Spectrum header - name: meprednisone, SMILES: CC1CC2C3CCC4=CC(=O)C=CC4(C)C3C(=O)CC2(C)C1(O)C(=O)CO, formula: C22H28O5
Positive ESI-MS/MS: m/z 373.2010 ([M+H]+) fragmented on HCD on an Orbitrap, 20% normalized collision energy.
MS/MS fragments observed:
-----
> 147.080: 1.00
> 171.080: 0.51
> 215.106: 0.29
> 237.127: 0.34
> 279.174: 0.46
> 309.185: 0.49
> 337.180: 0.47
> 355.190: 0.45
-----
